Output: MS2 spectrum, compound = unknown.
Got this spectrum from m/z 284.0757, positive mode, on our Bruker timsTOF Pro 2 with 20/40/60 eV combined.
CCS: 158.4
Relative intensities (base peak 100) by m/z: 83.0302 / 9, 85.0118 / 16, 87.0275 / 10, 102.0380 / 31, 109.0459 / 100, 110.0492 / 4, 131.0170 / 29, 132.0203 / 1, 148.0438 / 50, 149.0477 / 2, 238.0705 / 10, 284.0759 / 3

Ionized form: [M+H]+. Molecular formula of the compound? C13H14FNO3S. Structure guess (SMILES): O=C(Cc1ccc(F)cc1)NC1(C(=O)O)CCSC1.
